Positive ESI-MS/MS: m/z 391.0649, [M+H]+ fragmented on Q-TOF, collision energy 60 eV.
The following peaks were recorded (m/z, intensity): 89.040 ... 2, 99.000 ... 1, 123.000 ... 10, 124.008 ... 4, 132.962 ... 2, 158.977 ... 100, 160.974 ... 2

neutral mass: 390.0572
precursor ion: C16H21Cl2N2O3S+
fragments: 158.977 C7H5Cl2+; 123.000 C7H4Cl+
formula: C16H20Cl2N2O3S
rdbe: 7
groups: amide; sulfonamide; benzene ring; aryl chloride
name: 1-cyclopropanecarbonyl-4-[(2,4-dichlorophenyl)methanesulfonyl]-1,4-diazepane
smiles: O=C(C1CC1)N1CCCN(S(=O)(=O)Cc2ccc(Cl)cc2Cl)CC1
